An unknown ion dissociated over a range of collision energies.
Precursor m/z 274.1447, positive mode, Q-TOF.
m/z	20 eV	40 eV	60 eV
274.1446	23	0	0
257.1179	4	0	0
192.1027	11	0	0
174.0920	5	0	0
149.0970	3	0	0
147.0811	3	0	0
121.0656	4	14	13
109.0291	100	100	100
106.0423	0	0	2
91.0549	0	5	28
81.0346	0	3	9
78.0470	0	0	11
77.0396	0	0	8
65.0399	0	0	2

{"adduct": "[M+H]+", "formula": "C16H19NO3", "smiles": "COc1cccc(CCCNC(=O)c2occc2C)c1"}
